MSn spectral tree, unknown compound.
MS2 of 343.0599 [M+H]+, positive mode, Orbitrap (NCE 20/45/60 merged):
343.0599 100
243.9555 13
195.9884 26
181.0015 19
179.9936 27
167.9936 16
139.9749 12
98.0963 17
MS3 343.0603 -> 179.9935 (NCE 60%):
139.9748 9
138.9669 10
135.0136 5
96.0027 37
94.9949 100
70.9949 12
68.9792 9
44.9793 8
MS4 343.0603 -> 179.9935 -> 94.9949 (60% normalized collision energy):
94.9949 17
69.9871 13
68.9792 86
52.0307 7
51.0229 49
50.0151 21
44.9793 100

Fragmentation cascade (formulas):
C14H19N2O2S3+ -(C6H13NO2S)-> C8H6NS2+
What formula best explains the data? C14H18N2O2S3
Inferred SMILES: Cc1nc(-c2ccc(S(=O)(=O)N3CCC(C)CC3)s2)cs1
